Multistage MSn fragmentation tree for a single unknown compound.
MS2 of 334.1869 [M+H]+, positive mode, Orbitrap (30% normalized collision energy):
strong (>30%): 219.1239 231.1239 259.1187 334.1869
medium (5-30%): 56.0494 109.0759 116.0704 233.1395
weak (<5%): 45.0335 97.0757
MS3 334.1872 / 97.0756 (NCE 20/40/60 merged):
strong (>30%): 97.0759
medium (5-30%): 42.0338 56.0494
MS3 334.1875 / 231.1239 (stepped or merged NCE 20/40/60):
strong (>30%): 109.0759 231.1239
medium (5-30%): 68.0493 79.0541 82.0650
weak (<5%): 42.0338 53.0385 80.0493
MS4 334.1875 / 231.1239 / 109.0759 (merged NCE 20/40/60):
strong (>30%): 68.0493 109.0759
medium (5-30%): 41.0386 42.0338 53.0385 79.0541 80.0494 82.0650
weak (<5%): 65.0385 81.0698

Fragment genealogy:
C16H24N5O3+, minus C11H15N3O3 gives C5H9N2+
C16H24N5O3+, minus C4H9NO2 gives C12H15N4O+, minus C6H6N2O gives C6H9N2+
- State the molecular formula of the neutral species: C16H23N5O3
- SMILES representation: c1c(CC)nc(-n2nc(C)cc2C)n(CC(=O)NCCOC)c1=O
